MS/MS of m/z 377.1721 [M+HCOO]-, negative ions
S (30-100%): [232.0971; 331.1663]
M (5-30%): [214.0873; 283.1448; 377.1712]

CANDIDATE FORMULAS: C10H26ClFN6O3 (0.0 ppm), C18H24N2O4 (+0.9 ppm), C18H25ClN4 (-8.7 ppm); 35 CHNOPSFCl formulas within 10 ppm
FORMULA: C18H24N2O4
PRECURSOR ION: C19H25N2O6-
NEUTRAL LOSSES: CH2O2 (formic acid from the adduct) to 331.1663
SMILES: CC(c1ccccc1)N1CC(C(=O)N2CC(O)CC2CO)CC1=O
NAME: 4-[4-hydroxy-2-(hydroxymethyl)pyrrolidine-1-carbonyl]-1-(1-phenylethyl)pyrrolidin-2-one
INSTRUMENT: Bruker timsTOF Pro 2
COLLISION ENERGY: 20 eV
CCS: 189.2
